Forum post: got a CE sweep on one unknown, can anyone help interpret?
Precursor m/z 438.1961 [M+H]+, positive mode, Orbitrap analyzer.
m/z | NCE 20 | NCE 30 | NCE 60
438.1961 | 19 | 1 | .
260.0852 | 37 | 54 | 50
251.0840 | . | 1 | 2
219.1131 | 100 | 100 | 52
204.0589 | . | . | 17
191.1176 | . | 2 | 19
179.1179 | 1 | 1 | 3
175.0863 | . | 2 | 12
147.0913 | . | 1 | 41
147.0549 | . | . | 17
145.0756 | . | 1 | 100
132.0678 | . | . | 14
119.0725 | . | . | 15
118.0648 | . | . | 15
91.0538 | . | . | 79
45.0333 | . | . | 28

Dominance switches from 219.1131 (C12H15N2O2+) to 145.0756 (C9H9N2+) across the collision energy range.
Formula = C23H27N5O2S
Smiles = CCn1c(Cc2ccccc2)nnc1SCC(=O)Nc1ccccc1N1CCOCC1
Name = 2-[(5-benzyl-4-ethyl-4H-1,2,4-triazol-3-yl)sulfanyl]-N-[2-(4-morpholinyl)phenyl]acetamide
